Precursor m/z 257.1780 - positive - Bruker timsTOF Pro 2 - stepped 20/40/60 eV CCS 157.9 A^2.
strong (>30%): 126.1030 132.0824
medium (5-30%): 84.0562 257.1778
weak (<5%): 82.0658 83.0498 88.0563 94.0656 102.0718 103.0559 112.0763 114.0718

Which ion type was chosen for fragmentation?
[M+H]+
Which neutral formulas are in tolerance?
C14H25ClN2 (+0.4 ppm), C9H22F2N4O2 (-1.4 ppm), C12H21FN4O (+3.1 ppm), C12H24N4S (-5.6 ppm); 5 CHNOPSFCl formulas within 10 ppm
What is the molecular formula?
C12H21FN4O
Give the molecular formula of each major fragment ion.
132.0824 C6H11FNO+, 126.1030 C6H12N3+, 88.0563 C4H7FN+, 84.0562 C3H6N3+
Deduced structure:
CCCn1c(C)nnc1CN1CC(F)CC1CO
Which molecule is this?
[(2S,4S)-4-fluoro-1-[(5-methyl-4-propyl-4H-1,2,4-triazol-3-yl)methyl]pyrrolidin-2-yl]methanol
